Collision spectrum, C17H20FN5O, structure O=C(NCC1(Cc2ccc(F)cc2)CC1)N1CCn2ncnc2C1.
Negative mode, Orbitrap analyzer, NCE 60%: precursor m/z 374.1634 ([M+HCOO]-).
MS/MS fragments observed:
-----
44.9977,100
68.0249,20
81.0327,39
82.0406,12
96.0562,4
121.0515,6
123.0671,63
-----
